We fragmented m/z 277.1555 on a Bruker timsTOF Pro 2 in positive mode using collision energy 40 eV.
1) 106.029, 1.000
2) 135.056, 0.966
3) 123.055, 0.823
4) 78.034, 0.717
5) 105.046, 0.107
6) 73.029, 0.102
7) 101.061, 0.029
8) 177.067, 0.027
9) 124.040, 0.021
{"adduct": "[M+H]+", "candidate_formulas": "C13H25O4P (-3.0 ppm), C15H20N2O3 (+3.0 ppm), C13H22F2N2S (+3.8 ppm); 14 CHNOPSFCl formulas within 10 ppm", "formula": "C15H20N2O3", "fragments": "135.056 C7H7N2O+; 123.055 C6H7N2O+; 106.029 C6H4NO+", "smiles": "CCOC(=O)CCN(CC1CC1)C(=O)c1ccccn1"}
